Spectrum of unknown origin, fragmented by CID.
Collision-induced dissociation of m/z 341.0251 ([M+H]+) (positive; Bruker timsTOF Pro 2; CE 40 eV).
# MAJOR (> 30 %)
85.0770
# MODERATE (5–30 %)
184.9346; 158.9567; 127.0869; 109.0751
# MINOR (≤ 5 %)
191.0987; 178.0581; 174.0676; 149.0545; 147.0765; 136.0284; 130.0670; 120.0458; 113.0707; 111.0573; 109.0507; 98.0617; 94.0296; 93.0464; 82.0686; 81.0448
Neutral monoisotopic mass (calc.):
340.0171
Formula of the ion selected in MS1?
C12H14BrN4O3+
Give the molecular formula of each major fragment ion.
184.9346 C5H2BrN2O+, 127.0869 C6H11N2O+, 109.0751 C6H9N2+, 85.0770 C4H9N2+
m/z 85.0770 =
C4H9N2+
Mass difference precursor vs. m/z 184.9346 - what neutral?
C7H12N2O2
Neutral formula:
C12H13BrN4O3
Unsaturation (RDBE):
8
List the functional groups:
amide, primary amine, pyrrolidine, furan, aryl bromide
Predicted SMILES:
n1c(-c2ccc(Br)o2)noc1C1(N)CCN(C(C)=O)C1
